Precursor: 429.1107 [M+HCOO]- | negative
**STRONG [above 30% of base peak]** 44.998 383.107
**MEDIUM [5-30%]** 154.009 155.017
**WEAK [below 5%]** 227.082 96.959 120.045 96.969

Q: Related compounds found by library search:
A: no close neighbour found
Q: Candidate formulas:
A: C22H21ClO4 (-0.9 ppm), C13H14F6N6O (-2.2 ppm), C21H13FN6O (-2.6 ppm), C20H20N2O4S (-4.9 ppm); 79 CHNOPSFCl formulas within 5 ppm
Q: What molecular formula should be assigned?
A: C20H20N2O4S
Q: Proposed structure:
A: Cc1ccc(S(=O)(=O)N(C)c2ccc(C(=O)NCc3ccco3)cc2)cc1
Q: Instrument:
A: Orbitrap ID-X
Q: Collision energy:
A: merged NCE 15/20/60
